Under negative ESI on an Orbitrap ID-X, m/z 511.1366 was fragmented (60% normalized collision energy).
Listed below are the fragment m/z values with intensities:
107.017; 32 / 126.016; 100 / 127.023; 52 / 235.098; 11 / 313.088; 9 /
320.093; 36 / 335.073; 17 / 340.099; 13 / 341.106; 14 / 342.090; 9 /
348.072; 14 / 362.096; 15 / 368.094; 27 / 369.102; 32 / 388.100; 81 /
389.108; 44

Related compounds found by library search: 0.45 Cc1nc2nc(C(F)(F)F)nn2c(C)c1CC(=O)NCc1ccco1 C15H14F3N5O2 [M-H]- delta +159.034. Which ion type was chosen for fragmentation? [M-H]-. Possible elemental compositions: C16H32ClF2N4O6PS (+0.4 ppm), C24H22F2N6O3S (-0.7 ppm), C26H20N6O6 (-1.1 ppm), C25H26FN4O3PS (-1.7 ppm), C26H31ClF2O2S2 (+3.3 ppm); 250 CHNOPSFCl formulas within 5 ppm. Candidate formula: C24H22F2N6O3S. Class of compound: Organooxygen compounds / Carbonyl compounds. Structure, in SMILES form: c12ncc(-c3cnc(C4CC4)nc3)cc1c(C(=O)c1c(F)ccc(NS(=O)(=O)N(C)CC)c1F)c[nH]2.
